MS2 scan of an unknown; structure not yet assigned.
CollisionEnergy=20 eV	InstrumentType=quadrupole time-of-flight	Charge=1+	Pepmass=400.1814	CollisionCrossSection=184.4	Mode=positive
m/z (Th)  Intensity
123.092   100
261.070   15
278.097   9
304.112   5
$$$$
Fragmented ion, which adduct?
[M+H]+
The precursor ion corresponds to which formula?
C20H26N5O2S+
Which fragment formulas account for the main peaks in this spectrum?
304.112 C15H18N3O2S+, 278.097 C13H16N3O2S+, 261.070 C13H13N2O2S+, 123.092 C7H11N2+
Give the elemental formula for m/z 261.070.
C13H13N2O2S+
Based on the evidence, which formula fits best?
C20H25N5O2S
Functional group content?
amide, thiophene, pyrazole, pyrimidine
Best-matching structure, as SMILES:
Cc1nn(C)cc1C(C)NC(=O)CCn1cnc2sc3c(c2c1=O)CCCC3
